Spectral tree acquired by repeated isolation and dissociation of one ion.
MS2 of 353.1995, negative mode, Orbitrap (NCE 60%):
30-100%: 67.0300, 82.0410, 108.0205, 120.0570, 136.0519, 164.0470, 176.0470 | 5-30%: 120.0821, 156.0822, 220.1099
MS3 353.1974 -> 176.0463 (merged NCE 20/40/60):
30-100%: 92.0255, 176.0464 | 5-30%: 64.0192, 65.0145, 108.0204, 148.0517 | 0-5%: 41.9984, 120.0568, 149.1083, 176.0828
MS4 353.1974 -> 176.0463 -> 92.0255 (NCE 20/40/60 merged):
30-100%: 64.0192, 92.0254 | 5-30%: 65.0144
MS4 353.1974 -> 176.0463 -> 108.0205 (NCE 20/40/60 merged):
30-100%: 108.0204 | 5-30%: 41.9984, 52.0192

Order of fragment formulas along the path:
C20H25N4O2- -(C12H19N)-> C8H6N3O2- -(C4H4O2)-> C4H2N3-
C20H25N4O2- -(C12H19N)-> C8H6N3O2- -(C4H4O)-> C4H2N3O-
ADDUCT	[M-H]-
FORMULA	C20H26N4O2
SMILES	Cc1cccc(N2CC(C(=O)Nc3ccnn3C(C)(C)C)CC2=O)c1C
